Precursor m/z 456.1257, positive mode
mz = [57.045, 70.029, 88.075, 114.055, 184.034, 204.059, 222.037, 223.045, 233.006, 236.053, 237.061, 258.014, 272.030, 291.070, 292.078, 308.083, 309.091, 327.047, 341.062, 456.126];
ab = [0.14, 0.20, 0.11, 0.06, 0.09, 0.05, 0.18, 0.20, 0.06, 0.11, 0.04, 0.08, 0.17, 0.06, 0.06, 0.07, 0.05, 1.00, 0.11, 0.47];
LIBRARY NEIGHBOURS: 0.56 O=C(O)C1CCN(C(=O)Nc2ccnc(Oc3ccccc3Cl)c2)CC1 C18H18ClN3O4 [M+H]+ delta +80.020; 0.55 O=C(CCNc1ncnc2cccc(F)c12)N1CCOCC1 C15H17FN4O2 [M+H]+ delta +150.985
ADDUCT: [M+H]+
CANDIDATE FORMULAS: C22H22ClN5O2S (+0.3 ppm), C14H20F3N7O5S (-3.2 ppm), C23H23ClN3O3P (+4.1 ppm); 144 CHNOPSFCl formulas within 5 ppm
FORMULA: C22H22ClN5O2S
FRAGMENTS: 327.047 C16H12ClN4S+, 272.030 C15H11ClNS+, 223.045 C14H9NS+, 222.037 C14H8NS+, 70.029 C3H4NO+
SMILES: Cc1nnc2n1-c1sc(CCC(=O)N3CCOCC3)cc1C(c1ccccc1Cl)=NC2
NAME: Apafant
INSTRUMENT: Orbitrap ID-X, MSn scans merged into one pseudo-MS2
COLLISION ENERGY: NCE 20/40/45/60 merged
